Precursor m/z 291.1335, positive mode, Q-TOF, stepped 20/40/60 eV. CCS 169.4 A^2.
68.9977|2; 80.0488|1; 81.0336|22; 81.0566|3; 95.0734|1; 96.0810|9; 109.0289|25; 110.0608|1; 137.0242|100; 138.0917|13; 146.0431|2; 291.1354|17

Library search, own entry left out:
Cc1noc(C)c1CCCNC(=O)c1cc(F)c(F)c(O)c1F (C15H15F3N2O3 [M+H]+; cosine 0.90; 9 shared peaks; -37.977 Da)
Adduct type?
[M+H]+
Possible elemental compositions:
C15H18N2O4 (-1.5 ppm), C15H21ClF2O (+4.6 ppm), C10H21F3N2O2S (-4.7 ppm), C8H18ClF3N6 (+9.9 ppm); 29 CHNOPSFCl formulas within 10 ppm
Which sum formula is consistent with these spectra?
C15H18N2O4
Fragment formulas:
138.0917 C8H12NO+; 137.0242 C7H5O3+; 109.0289 C6H5O2+; 96.0810 C6H10N+; 81.0336 C5H5O+
SMILES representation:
Cc1noc(C)c1C(C)CNC(=O)c1cc(O)cc(O)c1
